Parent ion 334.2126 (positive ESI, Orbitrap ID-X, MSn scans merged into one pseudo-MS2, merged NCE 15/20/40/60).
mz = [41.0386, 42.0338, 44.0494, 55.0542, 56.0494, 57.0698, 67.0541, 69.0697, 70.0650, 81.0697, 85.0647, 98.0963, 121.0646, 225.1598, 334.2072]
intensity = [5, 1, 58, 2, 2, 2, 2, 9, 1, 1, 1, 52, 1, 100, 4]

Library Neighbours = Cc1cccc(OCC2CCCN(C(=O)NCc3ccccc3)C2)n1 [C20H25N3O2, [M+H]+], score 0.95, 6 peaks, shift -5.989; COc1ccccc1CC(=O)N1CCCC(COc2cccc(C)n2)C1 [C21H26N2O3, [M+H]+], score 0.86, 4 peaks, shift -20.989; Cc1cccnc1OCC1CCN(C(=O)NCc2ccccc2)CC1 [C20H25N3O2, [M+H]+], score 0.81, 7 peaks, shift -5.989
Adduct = [M+H]+
Formula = C18H27N3O3
Precursor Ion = C18H28N3O3+
Fragments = 225.1598 C12H21N2O2+; 98.0963 C6H12N+; 44.0494 C2H6N+
Smiles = Cc1cc(OCC2CCCN(C(=O)NC3CCOCC3)C2)ccn1
